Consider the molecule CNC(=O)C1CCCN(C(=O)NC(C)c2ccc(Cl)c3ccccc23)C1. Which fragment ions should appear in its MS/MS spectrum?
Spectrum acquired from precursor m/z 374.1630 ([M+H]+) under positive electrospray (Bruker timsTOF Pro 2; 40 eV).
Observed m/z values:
m/z abundance
189.047 1.000
154.078 0.730
169.098 0.447
153.070 0.278
141.103 0.236
84.081 0.190
112.076 0.088
Collision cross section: 190.5
